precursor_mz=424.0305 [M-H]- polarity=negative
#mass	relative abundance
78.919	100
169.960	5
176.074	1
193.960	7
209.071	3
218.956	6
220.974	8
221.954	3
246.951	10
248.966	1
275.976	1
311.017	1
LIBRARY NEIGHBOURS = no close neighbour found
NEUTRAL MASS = 425.0375
FORMULA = C20H16BrN3O3
FRAGMENTS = 246.951 C10H4BrN2O-, 220.974 C9H6BrN2-, 218.956 C9H4BrN2-, 209.071 C13H9N2O-, 78.919 Br-
SMILES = O=C(O)C1Cc2ccccc2CN1C(=O)c1cnn(-c2ccc(Br)cc2)c1
INSTRUMENT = Bruker timsTOF Pro 2
COLLISION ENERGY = 60 eV
CCS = 196.4
